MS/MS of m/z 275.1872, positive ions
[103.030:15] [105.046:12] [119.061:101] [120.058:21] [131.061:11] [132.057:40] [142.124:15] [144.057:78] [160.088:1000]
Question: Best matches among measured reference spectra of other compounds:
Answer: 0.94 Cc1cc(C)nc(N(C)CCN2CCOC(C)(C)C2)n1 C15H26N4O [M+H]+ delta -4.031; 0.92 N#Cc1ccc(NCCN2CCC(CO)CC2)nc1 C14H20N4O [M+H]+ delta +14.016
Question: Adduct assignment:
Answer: [M+H]+
Question: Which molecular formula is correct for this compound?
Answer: C15H22N4O
Question: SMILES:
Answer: C(#N)c1ccc(N(C)CCN2CCOC(C)(C)C2)nc1
Question: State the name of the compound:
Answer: 6-{[2-(2,2-dimethylmorpholin-4-yl)ethyl](methyl)amino}pyridine-3-carbonitrile
Question: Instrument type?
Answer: Bruker timsTOF Pro 2
Question: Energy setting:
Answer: 40 eV
Question: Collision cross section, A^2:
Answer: 166.5
